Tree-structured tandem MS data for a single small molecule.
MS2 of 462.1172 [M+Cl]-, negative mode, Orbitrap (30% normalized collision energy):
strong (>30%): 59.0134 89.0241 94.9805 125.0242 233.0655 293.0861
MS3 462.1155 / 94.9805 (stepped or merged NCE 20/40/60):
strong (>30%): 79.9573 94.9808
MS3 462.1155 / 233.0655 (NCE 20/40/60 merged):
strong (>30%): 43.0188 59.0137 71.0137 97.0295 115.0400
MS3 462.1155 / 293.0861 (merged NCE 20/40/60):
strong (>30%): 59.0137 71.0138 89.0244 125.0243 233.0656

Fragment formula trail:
C19H25ClNO10-, minus C10H12ClNO3 gives C9H13O7-
C19H25ClNO10-, minus C8H8ClNO gives C11H17O9-
{"formula": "C19H25NO10", "smiles": "OCC1(O)COC(OCC2OC(Oc3c[nH]c4ccccc34)C(O)C(O)C2O)C1O"}
